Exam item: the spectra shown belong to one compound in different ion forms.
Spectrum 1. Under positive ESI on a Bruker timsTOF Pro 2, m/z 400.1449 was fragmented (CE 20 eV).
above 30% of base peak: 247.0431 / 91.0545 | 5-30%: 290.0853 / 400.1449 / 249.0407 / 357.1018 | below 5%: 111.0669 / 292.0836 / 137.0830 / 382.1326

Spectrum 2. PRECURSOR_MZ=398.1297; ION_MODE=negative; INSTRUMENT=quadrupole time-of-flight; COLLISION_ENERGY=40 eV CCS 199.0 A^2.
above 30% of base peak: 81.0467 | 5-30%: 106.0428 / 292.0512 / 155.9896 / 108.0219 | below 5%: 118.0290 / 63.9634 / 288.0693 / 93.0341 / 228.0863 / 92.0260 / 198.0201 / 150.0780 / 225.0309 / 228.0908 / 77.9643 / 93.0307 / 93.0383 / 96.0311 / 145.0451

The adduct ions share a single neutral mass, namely 399.1376 from 400.1449 as [M+H]+; 399.1370 from 398.1297 as [M-H]-.
1. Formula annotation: C19H21N5O3S
2. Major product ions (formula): from the [M-H]- precursor, 292.0512 C11H10N5O3S-, 63.9634 O2S-
3. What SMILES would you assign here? CC(NS(=O)(=O)c1ccc(OCc2ccccc2)cc1)c1nnnn1C1CC1
